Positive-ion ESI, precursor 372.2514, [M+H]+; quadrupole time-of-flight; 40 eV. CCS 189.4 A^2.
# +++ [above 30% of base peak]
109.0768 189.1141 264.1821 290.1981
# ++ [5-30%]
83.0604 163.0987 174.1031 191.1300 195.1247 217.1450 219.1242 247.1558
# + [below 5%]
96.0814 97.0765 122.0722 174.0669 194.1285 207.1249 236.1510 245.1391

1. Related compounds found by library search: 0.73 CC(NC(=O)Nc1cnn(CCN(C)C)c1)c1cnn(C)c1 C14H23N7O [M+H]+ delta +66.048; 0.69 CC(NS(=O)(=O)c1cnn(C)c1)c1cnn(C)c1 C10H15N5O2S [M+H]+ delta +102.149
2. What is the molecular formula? C19H29N7O
3. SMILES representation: Cc1nc(C(=O)N(C)C)nc(N2CCC(NC(C)c3nccn3C)C2)c1C
